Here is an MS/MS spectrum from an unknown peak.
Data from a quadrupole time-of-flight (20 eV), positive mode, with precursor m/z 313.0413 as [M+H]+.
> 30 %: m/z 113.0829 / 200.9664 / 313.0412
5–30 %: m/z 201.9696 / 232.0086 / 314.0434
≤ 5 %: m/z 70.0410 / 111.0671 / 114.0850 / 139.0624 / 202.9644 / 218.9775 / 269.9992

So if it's [M+H]+, the molecule itself is 313.0413 - 1.0073 = 312.0340 Da.
Allowing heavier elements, C10H13BrN6O fits at +1.9 ppm (RDBE 7).
Reading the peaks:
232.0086 C7H11BrN3O+, loss of C3H3N3
200.9664 C6H6BrN2O+, loss of C4H8N4
113.0829 C4H9N4+, loss of C6H5BrN2O
Likely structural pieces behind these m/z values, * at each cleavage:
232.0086 *N(C)C(=O)c1[nH]nc(CC)c1Br
200.9664 *C(=O)c1[nH]nc(CC)c1Br
113.0829 *N(C)Cc1nnc[nH]1
Final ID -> CCc1n[nH]c(C(=O)N(C)Cc2nnc[nH]2)c1Br | C10H13BrN6O
